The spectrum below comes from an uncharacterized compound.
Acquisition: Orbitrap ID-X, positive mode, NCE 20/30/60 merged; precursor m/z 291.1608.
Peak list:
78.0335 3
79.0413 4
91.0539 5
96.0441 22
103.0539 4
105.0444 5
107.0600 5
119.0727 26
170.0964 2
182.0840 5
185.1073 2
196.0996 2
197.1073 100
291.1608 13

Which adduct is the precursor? [M+H]+
Which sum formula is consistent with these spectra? C18H18N4
Structural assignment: c1ccc(NCc2ccc(CNc3ccccn3)cc2)nc1
